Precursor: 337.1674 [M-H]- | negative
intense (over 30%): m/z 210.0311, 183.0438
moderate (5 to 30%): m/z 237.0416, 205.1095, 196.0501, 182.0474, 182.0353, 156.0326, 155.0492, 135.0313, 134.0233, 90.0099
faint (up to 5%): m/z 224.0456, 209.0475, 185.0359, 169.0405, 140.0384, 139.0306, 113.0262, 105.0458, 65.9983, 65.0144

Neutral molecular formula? C19H22N4O2. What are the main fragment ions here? 237.0416 C12H5N4O2-; 224.0456 C12H6N3O2-; 210.0311 C11H4N3O2-; 209.0475 C11H5N4O-; 196.0501 C11H6N3O-; 182.0353 C10H4N3O-; 169.0405 C10H5N2O-. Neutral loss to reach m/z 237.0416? C7H16. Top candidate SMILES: CC(C)CCN(C(=O)c1c[nH]n2c1nc(=O)c1ccccc12)C1CC1. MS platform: Bruker timsTOF Pro 2. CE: 60 eV. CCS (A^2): 182.4.
